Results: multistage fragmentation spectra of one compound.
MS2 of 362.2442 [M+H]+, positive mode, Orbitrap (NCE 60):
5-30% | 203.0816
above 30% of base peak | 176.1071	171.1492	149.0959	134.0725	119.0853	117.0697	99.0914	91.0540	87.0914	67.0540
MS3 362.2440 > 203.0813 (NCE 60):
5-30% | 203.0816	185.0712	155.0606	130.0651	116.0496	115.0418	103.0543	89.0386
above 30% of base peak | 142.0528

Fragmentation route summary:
C20H32N3O3+ -(C9H21NO)-> C11H11N2O2+
formula	C20H31N3O3
smiles	COc1ccc(C)cc1C(C)NC(=O)N1CCN(C2CCOCC2)CC1
